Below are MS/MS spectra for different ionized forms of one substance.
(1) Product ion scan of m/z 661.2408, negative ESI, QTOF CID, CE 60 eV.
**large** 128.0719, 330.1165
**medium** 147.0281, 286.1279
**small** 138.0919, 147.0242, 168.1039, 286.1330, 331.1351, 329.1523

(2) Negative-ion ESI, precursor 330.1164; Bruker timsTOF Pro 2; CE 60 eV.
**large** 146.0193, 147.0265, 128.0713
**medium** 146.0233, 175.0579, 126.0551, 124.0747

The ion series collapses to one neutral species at 331.1240 from 661.2408 as [2M-H]-, 331.1237 from 330.1164 as [M-H]-.
{"formula": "C18H21NO3S", "fragments": "from the [M-H]- precursor, 175.0579 C11H11S-; 147.0265 C9H7S-; 146.0193 C9H6S-; 128.0713 C6H10NO2-; 126.0551 C6H8NO2-", "smiles": "O=C(O)C1CCN(C(=O)CCCc2csc3ccccc23)CC1"}
